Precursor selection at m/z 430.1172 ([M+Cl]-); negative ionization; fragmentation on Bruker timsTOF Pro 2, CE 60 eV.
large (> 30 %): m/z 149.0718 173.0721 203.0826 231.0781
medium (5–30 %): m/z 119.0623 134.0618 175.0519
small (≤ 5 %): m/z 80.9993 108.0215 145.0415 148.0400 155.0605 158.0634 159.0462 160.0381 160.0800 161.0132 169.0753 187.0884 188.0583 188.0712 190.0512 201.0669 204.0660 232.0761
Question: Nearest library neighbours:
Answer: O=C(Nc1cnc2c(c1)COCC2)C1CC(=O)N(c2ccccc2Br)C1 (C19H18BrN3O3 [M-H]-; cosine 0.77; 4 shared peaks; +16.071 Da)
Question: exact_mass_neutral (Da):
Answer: 395.1481
Question: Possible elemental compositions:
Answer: C21H21N3O5 (-0.8 ppm), C16H24F3N3O3S (-3.2 ppm), C10H27Cl2N7O5 (+6.9 ppm); 126 CHNOPSFCl formulas within 10 ppm
Question: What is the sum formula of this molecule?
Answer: C21H21N3O5
Question: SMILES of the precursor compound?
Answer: C1COc2ccc(N3CC(C(=O)Nc4cnc5c(c4)COCC5)CC3=O)cc2O1
